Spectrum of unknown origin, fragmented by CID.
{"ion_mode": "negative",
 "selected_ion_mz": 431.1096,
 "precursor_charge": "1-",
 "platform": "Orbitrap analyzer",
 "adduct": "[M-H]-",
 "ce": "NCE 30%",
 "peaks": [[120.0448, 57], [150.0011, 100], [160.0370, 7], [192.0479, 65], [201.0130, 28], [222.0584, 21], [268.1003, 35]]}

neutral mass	432.1177
formula	C21H24N2O4S2
rdbe	11
smiles	CCOC(=O)c1c(NC(=S)NC(=O)c2ccccc2)sc2c1CC(C(C)C)OC2
